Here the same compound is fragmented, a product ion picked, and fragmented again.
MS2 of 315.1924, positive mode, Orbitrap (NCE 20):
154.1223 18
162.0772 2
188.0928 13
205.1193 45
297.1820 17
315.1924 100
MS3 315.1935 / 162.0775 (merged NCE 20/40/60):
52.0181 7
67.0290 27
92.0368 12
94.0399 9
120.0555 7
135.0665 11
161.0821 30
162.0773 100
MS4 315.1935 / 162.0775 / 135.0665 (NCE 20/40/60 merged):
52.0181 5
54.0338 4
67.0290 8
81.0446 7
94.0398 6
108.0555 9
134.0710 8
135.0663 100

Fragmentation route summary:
C16H23N6O+, minus C9H15NO gives C7H8N5+, minus CHN gives C6H7N4+
adduct	[M+H]+
formula	C16H22N6O
smiles	O=C(NCCNc1ccc(-n2cccn2)nn1)C1CCCCC1
name	N-(2-((6-(1H-pyrazol-1-yl)pyridazin-3-yl)amino)ethyl)cyclohexanecarboxamide
